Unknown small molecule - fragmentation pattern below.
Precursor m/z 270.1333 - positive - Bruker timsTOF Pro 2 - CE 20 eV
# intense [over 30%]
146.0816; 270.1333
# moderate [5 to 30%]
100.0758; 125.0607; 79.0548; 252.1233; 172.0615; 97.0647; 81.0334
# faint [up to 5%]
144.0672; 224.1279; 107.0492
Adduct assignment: [M+H]+. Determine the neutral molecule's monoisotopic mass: 269.1263. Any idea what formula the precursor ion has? C13H20NO5+. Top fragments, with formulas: 252.1233 C13H18NO4+, 172.0615 C7H10NO4+, 146.0816 C6H12NO3+, 125.0607 C7H9O2+, 100.0758 C5H10NO+, 97.0647 C6H9O+, 81.0334 C5H5O+, 79.0548 C6H7+. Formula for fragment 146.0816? C6H12NO3+. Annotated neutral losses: H2O (water) to 252.1233. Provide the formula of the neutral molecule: C13H19NO5. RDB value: 5. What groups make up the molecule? carboxylic acid, amide, methoxy, pyrrolidine. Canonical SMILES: COC1(C(=O)O)CCN(C(=O)C2CC3CCC2O3)C1.
